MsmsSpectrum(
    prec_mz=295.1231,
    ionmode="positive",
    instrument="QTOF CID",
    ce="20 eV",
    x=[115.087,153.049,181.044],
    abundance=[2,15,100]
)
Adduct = [M+H]+
Formula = C13H18N4O2S
Fragments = 181.044 C8H9N2OS+; 153.049 C7H9N2S+
Smiles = Cc1cc(C)nc(SCC(=O)N2CCCC2C(N)=O)n1
